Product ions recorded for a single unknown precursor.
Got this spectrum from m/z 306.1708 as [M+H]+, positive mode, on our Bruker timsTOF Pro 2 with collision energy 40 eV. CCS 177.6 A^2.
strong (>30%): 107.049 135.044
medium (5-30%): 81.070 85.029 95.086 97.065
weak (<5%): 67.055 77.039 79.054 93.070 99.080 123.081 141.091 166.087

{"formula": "C17H23NO4", "smiles": "CN(Cc1ccc(C(=O)O)cc1)C(=O)CCC1CCCCO1"}
